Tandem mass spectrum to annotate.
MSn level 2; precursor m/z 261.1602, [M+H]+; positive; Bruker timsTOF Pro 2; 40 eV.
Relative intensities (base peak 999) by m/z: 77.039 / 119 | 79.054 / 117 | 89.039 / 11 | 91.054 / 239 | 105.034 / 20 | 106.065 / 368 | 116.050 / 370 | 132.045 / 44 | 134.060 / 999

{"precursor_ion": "C15H21N2O2+", "fragments": "134.060 C8H8NO+, 132.045 C8H6NO+, 116.050 C8H6N+, 106.065 C7H8N+, 91.054 C7H7+, 79.054 C6H7+, 77.039 C6H5+", "formula": "C15H20N2O2", "smiles": "CNc1ccccc1C(=O)N1CCOC2CCCC21"}
